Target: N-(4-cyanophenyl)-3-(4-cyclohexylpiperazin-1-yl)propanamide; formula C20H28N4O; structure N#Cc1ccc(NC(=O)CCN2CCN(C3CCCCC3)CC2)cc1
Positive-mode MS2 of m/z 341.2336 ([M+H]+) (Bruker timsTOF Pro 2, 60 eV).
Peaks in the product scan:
70.066 76 C4H8N+
79.055 11 C6H7+
81.070 17 C6H9+
82.065 10 C5H8N+
83.060 8 C4H7N2+
83.086 16 C6H11+
84.068 24 C4H8N2+
84.081 6 C5H10N+
95.086 11 C7H11+
96.081 9 C6H10N+
97.076 10 C5H9N2+
98.084 13 C5H10N2+
99.092 100 C5H11N2+
124.113 44 C8H14N+
138.128 16 C9H16N+
181.170 46 C11H21N2+
Collision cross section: 197.3
